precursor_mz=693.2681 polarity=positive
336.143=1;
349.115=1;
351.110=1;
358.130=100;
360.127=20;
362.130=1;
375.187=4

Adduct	[2M+Na]+
Formula	C17H22ClN3O2
Rdbe	8
Instrument	Bruker timsTOF Pro 2
Collision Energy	40 eV
Ccs	269.5
